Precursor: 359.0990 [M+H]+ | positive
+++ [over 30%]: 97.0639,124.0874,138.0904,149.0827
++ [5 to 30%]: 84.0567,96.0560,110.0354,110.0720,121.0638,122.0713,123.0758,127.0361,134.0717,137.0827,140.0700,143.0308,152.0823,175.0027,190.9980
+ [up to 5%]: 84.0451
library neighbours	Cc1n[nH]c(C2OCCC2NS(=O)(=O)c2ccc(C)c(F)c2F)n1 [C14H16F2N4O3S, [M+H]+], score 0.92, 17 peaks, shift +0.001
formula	C14H16F2N4O3S
precursor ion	C14H17F2N4O3S+
fragments	190.9980 C7H5F2O2S+; 152.0823 C7H10N3O+; 149.0827 C7H9N4+; 137.0827 C6H9N4+; 127.0361 C7H5F2+; 124.0874 C6H10N3+; 122.0713 C6H8N3+; 110.0354 C4H4N3O+
smiles	Cc1n[nH]c(C2OCCC2NS(=O)(=O)c2cc(F)c(C)cc2F)n1
instrument	Bruker timsTOF Pro 2
collision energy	40 eV
ccs	175.1
